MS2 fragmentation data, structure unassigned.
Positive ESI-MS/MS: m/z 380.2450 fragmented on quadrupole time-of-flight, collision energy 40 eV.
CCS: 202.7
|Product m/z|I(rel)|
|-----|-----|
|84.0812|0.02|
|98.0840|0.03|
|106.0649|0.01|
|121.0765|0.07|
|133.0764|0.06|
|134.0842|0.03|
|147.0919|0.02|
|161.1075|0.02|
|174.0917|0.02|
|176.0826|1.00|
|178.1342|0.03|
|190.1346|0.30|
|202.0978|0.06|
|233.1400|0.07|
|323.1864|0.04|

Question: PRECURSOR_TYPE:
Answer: [M+H]+
Question: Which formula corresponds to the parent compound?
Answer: C22H29N5O
Question: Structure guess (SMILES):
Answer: Cc1ccc2c(c1)CCN(C(=O)NCc1ccc(N3CCN(C)CC3)nc1)C2
